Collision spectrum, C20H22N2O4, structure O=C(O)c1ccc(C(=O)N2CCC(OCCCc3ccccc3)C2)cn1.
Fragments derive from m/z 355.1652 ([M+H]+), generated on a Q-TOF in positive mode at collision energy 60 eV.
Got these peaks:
{"MZ": [167.073, 91.055, 195.069, 180.082, 166.067, 141.070, 68.050, 181.089], "I": [1.00, 0.80, 0.63, 0.23, 0.20, 0.19, 0.19, 0.17]}
